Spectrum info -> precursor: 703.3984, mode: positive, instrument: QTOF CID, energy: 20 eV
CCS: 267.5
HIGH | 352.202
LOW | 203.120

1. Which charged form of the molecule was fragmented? [2M+H]+
2. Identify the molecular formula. C21H25N3O2
3. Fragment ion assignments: 352.202 C21H26N3O2+
4. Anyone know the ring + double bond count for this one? 11
5. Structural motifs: amide, lactam, aniline nitrogen, benzene ring
6. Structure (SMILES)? CC(Nc1ccc(N2CCCC2=O)cc1)C(=O)N(C)Cc1ccccc1
